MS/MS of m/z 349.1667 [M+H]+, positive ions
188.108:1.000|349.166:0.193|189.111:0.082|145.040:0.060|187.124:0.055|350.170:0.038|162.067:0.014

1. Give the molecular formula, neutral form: C20H20N4O2
2. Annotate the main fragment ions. 188.108 C12H14NO+; 187.124 C12H15N2+; 145.040 C8H5N2O+
3. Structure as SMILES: O=C(NC(CN1CCCC1=O)c1ccccc1)c1cccc2cn[nH]c12
4. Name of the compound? N-[2-(2-oxopyrrolidin-1-yl)-1-phenylethyl]-1H-indazole-7-carboxamide
5. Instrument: Bruker timsTOF Pro 2
6. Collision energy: 20 eV
7. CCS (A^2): 182.1
